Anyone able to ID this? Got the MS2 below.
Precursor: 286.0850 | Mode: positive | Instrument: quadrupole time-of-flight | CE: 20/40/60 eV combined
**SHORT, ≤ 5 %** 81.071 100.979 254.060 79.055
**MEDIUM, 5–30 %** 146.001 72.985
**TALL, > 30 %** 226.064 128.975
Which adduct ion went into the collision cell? [M+H]+. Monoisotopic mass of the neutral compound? 285.0768. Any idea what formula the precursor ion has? C13H17ClNO4+. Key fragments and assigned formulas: 226.064 C11H13ClNO2+; 146.001 C5H5ClNO2+; 128.975 C5H2ClO2+; 81.071 C6H9+; 72.985 C3H2Cl+. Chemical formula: C13H16ClNO4. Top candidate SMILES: COC(=O)C1(NC(=O)c2ccc(Cl)o2)CCCCC1.
